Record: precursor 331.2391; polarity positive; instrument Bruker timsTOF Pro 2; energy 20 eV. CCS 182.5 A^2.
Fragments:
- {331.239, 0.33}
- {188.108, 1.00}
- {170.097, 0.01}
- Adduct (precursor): [M+H]+
- Give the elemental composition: C20H30N2O2
- Identify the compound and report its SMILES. COC1CCN(C(=O)c2cc(C)ccc2N2CCCC2)CC1(C)C
